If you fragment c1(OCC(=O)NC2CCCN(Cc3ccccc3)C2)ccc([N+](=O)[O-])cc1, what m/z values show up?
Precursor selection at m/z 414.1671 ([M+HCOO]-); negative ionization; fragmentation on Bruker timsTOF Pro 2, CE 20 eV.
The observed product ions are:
major | 138.0198 / 368.1638
moderate | 310.1531
CCS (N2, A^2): 202.6
